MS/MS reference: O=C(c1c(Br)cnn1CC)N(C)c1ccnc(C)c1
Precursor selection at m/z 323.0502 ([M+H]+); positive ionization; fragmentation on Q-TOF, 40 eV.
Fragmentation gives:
{79.0438, 17},{125.0692, 16},{172.9336, 46},{185.9674, 100},{200.9690, 13},{213.9983, 70}
Ion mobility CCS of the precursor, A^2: 163.7
